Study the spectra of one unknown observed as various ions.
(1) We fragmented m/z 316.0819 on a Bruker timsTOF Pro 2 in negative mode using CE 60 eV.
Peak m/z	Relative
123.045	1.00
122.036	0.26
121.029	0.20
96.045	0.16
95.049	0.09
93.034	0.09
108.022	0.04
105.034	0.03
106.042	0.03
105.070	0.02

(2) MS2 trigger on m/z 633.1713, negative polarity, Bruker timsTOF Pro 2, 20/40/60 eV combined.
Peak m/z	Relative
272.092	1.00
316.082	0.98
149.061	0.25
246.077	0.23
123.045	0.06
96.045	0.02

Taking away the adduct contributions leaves 317.0892 from 316.0819 as [M-H]-; 317.0893 from 633.1713 as [2M-H]-.
Elemental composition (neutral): C16H15NO6
Annotate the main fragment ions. from the [M-H]- precursor, 123.045 C7H7O2-, 122.036 C7H6O2-, 121.029 C7H5O2-, 96.045 C5H6NO-, 95.049 C6H7O-
Structure, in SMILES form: O=C(Cc1ccc2c(c1)OCCO2)NCc1ccc(C(=O)O)o1
